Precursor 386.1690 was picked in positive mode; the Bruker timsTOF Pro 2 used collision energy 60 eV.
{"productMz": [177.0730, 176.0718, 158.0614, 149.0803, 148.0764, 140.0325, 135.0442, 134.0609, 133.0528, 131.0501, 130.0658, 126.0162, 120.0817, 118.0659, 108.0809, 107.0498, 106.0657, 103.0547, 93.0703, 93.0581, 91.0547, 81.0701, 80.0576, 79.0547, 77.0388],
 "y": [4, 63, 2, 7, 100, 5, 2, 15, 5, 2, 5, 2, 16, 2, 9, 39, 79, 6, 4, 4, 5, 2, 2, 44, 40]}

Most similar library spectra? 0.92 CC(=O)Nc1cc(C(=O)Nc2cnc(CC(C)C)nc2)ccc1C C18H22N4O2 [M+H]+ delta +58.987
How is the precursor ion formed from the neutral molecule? [M+H]+
Which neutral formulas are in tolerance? C18H22F3N3O3 (+1.0 ppm), C21H24FN3OS (-1.8 ppm), C16H19F4N7 (-5.4 ppm); 86 CHNOPSFCl formulas within 10 ppm
Which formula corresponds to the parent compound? C18H22F3N3O3
Peak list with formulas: 108.0809 C7H10N+; 79.0547 C6H7+; 77.0388 C6H5+
Give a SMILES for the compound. CC(=O)Nc1cc(C(=O)NCC2CCN(C(=O)C(F)(F)F)CC2)ccc1C
